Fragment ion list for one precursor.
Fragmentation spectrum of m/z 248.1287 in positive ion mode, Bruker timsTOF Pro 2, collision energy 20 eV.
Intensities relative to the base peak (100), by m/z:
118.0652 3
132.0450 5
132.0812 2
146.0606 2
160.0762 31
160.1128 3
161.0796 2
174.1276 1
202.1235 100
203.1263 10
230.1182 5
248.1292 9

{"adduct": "[M+H]+", "formula": "C14H17NO3", "smiles": "CC(C)c1ccc(N2CCC(C(=O)O)C2=O)cc1", "name": "2-oxo-1-[4-(propan-2-yl)phenyl]pyrrolidine-3-carboxylic acid"}
